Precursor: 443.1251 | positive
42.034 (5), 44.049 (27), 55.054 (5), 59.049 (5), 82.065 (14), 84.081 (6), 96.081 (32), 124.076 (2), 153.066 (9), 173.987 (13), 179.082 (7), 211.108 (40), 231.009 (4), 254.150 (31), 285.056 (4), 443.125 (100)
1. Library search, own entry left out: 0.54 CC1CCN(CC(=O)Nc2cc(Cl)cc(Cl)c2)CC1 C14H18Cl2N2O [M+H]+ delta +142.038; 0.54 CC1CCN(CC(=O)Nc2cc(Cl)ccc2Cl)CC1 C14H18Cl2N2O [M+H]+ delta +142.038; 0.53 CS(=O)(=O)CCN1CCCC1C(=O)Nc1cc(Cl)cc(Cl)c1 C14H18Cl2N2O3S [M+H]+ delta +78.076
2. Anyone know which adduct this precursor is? [M+H]+
3. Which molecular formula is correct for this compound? C19H24Cl2N4O4
4. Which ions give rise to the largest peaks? 254.150 C12H20N3O3+, 211.108 C10H15N2O3+, 179.082 C9H11N2O2+, 173.987 C7H6Cl2N+, 153.066 C7H9N2O2+, 96.081 C6H10N+, 82.065 C5H8N+, 44.049 C2H6N+
5. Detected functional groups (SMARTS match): amide, imide, methoxy, tertiary amine, urea, benzene ring, piperidine
6. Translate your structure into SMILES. COCCN1C(=O)CN(C2CCN(CC(=O)Nc3ccc(Cl)c(Cl)c3)CC2)C1=O
7. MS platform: Orbitrap ID-X, MSn scans merged into one pseudo-MS2
8. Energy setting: merged NCE 20/40/45/60
